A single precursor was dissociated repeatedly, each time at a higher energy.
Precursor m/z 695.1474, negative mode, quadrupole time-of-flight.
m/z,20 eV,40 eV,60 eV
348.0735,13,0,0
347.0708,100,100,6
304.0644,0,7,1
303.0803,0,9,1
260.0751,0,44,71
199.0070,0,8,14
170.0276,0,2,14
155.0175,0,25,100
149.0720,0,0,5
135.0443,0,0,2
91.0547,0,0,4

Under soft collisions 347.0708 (C16H15N2O5S-) leads; under hard collisions 155.0175 (C7H7O2S-) leads.
Question: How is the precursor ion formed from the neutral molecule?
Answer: [2M-H]-
Question: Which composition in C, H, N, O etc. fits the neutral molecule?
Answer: C16H16N2O5S
Question: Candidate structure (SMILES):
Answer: NC(=O)C(NS(=O)(=O)c1cccc(C(=O)O)c1C)c1ccccc1
